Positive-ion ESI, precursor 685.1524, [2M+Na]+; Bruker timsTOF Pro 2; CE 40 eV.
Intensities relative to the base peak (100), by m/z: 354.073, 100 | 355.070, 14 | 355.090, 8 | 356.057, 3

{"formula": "C16H17N3OS2"}
